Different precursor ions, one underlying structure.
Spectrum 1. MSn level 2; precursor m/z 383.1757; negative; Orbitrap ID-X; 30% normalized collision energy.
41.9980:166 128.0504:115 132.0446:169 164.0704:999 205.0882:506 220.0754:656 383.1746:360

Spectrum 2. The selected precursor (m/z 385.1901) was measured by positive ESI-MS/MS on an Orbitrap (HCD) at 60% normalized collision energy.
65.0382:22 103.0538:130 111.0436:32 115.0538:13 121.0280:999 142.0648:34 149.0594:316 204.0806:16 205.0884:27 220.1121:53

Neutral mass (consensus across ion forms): 384.1830 from 383.1757 as [M-H]-; 384.1828 from 385.1901 as [M+H]+
What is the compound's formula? C25H24N2O2
Annotate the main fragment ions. from the [M-H]- precursor, 220.0754 C15H10NO-, 205.0882 C15H11N-, 164.0704 C9H10NO2-, 132.0446 C8H6NO-, 41.9980 CNO-
What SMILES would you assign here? CCOc1ccc(C(=O)NCC(c2ccccc2)c2c[nH]c3ccccc23)cc1
